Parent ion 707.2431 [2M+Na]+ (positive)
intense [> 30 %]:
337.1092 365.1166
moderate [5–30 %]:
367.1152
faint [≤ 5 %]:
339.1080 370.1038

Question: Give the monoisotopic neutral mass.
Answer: 342.1263
Question: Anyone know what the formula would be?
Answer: C16H18N6OS
Question: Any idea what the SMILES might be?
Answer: CCC(C)(NC(=O)Cc1ccc(-n2cnnn2)cc1)c1nccs1
Question: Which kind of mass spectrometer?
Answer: Bruker timsTOF Pro 2
Question: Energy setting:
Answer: 20/40/60 eV combined
Question: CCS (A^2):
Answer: 254.5
